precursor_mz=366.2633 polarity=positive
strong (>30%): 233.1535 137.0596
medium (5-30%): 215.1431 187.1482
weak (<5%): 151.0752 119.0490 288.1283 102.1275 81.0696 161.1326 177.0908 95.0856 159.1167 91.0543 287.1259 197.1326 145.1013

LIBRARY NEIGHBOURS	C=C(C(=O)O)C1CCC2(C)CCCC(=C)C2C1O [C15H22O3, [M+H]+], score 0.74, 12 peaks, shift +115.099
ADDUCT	[M+NH4]+
FORMULA	C21H32O4
CLASS	Sesquiterpenoids
SMILES	C=C(C(=O)O)C1CC(OC(=O)CC(C)CC)C2(C)CCCC(=C)C2C1
INSTRUMENT	Orbitrap ID-X
COLLISION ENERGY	NCE 20
